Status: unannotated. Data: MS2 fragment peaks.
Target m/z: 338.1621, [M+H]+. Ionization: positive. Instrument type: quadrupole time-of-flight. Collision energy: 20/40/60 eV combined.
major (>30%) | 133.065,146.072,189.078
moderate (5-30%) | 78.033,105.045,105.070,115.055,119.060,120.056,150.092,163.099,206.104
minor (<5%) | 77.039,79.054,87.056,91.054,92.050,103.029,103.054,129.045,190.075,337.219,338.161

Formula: C18H19N5O2
Smiles: N#Cc1cccnc1NCCNC(=O)NC1c2ccccc2CC1O
